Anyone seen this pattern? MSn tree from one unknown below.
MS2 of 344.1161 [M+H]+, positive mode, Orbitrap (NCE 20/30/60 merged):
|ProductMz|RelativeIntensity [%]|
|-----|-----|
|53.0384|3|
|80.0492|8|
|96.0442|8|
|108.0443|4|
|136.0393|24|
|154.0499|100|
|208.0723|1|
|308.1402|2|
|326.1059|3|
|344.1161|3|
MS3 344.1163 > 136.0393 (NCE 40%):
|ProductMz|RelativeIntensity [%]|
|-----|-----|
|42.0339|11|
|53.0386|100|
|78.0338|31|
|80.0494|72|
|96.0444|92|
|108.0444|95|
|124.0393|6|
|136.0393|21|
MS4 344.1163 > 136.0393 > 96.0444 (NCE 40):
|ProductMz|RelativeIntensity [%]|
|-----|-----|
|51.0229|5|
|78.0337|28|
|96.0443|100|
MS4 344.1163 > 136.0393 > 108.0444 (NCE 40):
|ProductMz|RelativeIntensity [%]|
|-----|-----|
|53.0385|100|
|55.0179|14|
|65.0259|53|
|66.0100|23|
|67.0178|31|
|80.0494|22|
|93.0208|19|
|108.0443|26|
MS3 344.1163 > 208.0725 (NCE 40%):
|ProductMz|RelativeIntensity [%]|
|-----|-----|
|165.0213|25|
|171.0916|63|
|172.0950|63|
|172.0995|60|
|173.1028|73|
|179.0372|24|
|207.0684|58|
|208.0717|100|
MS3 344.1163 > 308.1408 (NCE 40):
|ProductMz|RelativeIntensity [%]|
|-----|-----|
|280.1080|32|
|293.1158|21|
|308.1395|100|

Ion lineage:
C18H19ClN3O2+ -(C11H13ClN2)-> C7H6NO2+ -(C2O)-> C5H6NO+
C18H19ClN3O2+ -(C11H13ClN2)-> C7H6NO2+ -(CO)-> C6H6NO+
C18H19ClN3O2+ -(ClH)-> C18H18N3O2+
{"formula": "C18H18ClN3O2", "smiles": "Cn1cccc(C(=O)N2CCN(C3CC3)c3ccc(Cl)cc32)c1=O"}
